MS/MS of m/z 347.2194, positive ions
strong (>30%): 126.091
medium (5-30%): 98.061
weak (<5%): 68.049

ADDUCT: [M+H]+
FORMULA: C17H26N6O2
PRECURSOR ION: C17H27N6O2+
GROUPS: amide, tertiary amine, morpholine, imidazole, pyrazole
SMILES: c1(CC(=O)NCC2OCCN(CC)C2c2nccn2C)ccnn1C
INSTRUMENT: Bruker timsTOF Pro 2
COLLISION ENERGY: 60 eV
CCS: 178.0
